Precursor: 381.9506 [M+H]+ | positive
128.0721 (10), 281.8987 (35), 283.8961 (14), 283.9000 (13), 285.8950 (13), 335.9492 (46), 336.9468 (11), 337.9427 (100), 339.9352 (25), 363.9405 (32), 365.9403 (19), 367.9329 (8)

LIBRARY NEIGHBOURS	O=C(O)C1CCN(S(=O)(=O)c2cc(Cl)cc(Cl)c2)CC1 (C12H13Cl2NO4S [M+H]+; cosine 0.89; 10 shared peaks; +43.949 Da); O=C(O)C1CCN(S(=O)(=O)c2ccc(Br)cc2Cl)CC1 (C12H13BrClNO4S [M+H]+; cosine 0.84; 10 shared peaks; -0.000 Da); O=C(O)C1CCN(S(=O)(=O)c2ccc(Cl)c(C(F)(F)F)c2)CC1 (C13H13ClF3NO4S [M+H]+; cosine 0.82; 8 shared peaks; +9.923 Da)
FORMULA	C12H13BrClNO4S
GROUPS	carboxylic acid, sulfonamide, benzene ring, piperidine, aryl chloride, aryl bromide
SMILES	O=C(O)C1CCN(S(=O)(=O)c2cccc(Cl)c2Br)CC1
NAME	1-(2-bromo-3-chlorobenzenesulfonyl)piperidine-4-carboxylic acid
INSTRUMENT	Bruker timsTOF Pro 2
COLLISION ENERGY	20 eV
CCS	165.4
